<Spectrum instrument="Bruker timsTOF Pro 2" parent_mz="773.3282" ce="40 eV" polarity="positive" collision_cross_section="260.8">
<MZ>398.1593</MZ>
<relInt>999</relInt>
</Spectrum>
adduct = [2M+Na]+
formula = C21H21N5O2
